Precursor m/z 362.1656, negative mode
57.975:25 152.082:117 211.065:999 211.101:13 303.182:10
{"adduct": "[M-H]-", "candidate_formulas": "C17H25N5O2S (-0.1 ppm), C11H28Cl2FN7O (+3.4 ppm), C12H25F4N5OS (+3.5 ppm); 27 CHNOPSFCl formulas within 5 ppm", "formula": "C17H25N5O2S", "fragments": "211.065 C8H11N4OS-; 152.082 C7H10N3O-", "groups": "amide; urea; piperidine", "smiles": "C1C2CCC1C(CNC(=O)N1CCC(C(=O)Nc3nncs3)CC1)C2", "instrument": "Orbitrap ID-X", "collision_energy": "NCE 30"}
